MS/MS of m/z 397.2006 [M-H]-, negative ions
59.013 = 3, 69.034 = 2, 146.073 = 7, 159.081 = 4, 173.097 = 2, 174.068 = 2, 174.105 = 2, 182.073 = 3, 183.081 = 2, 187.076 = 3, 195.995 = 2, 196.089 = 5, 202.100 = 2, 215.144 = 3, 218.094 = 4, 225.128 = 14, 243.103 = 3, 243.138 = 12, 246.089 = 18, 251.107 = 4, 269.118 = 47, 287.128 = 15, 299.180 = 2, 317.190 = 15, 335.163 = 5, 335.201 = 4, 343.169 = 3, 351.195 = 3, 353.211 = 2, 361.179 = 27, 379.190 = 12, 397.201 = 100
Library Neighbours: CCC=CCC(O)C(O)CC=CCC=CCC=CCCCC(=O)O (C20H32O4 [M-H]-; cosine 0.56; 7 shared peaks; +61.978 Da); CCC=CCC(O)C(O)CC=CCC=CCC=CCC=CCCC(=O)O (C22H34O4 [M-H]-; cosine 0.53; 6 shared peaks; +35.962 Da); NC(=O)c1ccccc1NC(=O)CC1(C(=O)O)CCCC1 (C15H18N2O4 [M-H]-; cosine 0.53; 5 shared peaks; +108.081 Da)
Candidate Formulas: C14H32Cl2N8O (+0.7 ppm), C16H34N2O7S (-2.0 ppm), C28H30S (+2.6 ppm), C24H30O5 (-3.6 ppm), C15H32F2N6S2 (-4.8 ppm); 39 CHNOPSFCl formulas within 5 ppm
Formula: C24H30O5
Precursor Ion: C24H29O5-
Neutral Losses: H4O2 (two waters) to 361.179
Smiles: C12c3cccc(CCCC(=O)O)c3OC1CC(O)C2C=CC(O)C(C)CC#CC
Name: beraprost
Instrument: Orbitrap ID-X
Collision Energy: stepped or merged NCE 20/30/60
